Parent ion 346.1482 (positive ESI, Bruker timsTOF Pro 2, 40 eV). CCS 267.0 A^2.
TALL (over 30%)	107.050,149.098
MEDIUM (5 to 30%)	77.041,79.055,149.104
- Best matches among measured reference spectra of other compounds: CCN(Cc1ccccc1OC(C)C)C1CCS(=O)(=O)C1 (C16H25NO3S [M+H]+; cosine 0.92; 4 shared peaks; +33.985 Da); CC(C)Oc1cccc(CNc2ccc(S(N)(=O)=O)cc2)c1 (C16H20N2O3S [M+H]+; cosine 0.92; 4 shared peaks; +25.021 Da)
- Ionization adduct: [M+H]+
- Formula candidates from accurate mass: C19H23NO3S (+3.1 ppm), C15H23NO8 (-4.2 ppm), C14H30Cl2NO2P (+5.2 ppm), C12H23F3N3O3P (-5.8 ppm), C13H28ClNO5S (+9.4 ppm); 55 CHNOPSFCl formulas within 10 ppm
- Identify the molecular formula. C19H23NO3S
- Which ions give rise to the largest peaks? 149.098 C10H13O+; 107.050 C7H7O+; 79.055 C6H7+
- Present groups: amide, benzene ring
- Proposed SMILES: Cc1ccc(NC(=O)CS(=O)Cc2ccccc2OC(C)C)cc1
